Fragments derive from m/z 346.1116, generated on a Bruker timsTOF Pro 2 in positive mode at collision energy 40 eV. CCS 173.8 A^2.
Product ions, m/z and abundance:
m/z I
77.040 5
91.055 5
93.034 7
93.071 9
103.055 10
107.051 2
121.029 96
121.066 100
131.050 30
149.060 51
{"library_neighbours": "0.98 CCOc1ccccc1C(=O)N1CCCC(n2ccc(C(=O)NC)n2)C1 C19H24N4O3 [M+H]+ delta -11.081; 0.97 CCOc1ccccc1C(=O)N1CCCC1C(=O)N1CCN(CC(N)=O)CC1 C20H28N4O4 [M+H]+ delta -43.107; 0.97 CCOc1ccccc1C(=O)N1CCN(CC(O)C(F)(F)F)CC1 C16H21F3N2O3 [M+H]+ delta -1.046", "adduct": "[M+H]+", "formula": "C18H19NO4S", "smiles": "CCOc1ccccc1C(=O)N1CCS(=O)(=O)c2ccccc2C1"}
